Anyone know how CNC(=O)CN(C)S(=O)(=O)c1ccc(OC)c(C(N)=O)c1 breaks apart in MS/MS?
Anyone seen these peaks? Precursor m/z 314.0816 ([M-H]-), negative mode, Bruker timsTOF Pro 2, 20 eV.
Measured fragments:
+++ (over 30%)	171.011 [C7H7O3S-], 214.018 [C8H8NO4S-]
++ (5 to 30%)	271.076 [C11H15N2O4S-], 314.081 [C12H16N3O5S-]
+ (up to 5%)	150.055 [C8H8NO2-], 200.037 [C8H10NO3S-]
Ion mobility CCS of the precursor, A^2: 164.1
